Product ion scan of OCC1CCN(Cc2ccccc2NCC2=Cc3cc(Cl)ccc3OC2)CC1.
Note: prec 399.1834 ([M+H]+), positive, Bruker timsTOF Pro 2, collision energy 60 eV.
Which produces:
91.0554,450 C7H7+; 115.0550,411 C9H7+; 116.0628,441 C9H8+; 116.1079,258 C6H14NO+; 118.0662,542 C8H8N+; 141.0110,158 C7H6ClO+; 143.0738,343 C10H9N+; 144.0579,333; 144.0817,999 C10H10N+; 157.0891,176 C11H11N+; 179.0267,944 C10H8ClO+; 233.0842,151; 248.1080,309 C17H14NO+; 267.0812,169; 268.0559,279 C16H11ClNO+; 284.0847,213 C17H15ClNO+
Ion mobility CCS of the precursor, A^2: 194.1
